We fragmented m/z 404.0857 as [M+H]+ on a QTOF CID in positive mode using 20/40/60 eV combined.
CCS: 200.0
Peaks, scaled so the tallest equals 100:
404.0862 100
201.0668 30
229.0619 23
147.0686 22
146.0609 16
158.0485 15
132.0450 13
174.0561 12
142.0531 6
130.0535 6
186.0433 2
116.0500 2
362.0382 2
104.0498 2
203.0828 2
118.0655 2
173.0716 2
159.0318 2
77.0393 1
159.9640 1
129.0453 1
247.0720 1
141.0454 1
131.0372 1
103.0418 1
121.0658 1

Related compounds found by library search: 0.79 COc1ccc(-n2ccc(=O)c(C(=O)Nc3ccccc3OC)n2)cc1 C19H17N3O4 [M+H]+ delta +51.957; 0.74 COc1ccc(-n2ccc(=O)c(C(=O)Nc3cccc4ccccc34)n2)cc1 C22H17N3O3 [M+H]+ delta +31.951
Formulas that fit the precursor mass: C17H17N5O3S2 (+2.8 ppm), C10H18ClF4N3O7 (+3.7 ppm), C22H17N3OS2 (-7.1 ppm); 204 CHNOPSFCl formulas within 10 ppm
What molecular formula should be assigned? C17H17N5O3S2
Enter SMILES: c1(-n2ccc(=O)c(C(=O)Nc3nnc(SCCC)s3)n2)ccc(OC)cc1
Can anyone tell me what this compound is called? 1-(4-methoxyphenyl)-4-oxo-N-[5-(propylsulfanyl)-1,3,4-thiadiazol-2-yl]-1,4-dihydropyridazine-3-carboxamide
